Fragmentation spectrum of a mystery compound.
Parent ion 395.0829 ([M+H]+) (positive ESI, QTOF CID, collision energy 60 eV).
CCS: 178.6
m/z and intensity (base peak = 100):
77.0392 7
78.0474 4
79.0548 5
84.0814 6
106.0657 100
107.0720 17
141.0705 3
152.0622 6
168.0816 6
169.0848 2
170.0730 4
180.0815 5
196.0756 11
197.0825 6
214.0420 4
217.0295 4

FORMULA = C18H19ClN2O4S
SMILES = O=C1CCCCN1Cc1cccc(NS(=O)(=O)c2cccc(Cl)c2O)c1
